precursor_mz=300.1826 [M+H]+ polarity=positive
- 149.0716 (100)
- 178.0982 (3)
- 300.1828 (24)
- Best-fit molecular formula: C16H21N5O
- Main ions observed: 149.0716 C8H9N2O+
- SMILES: c1ccnn1C1CCCN(C(=O)c2cccnc2N(C)C)C1
- Which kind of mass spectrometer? Bruker timsTOF Pro 2
- Energy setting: 20 eV
- CCS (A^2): 161.9
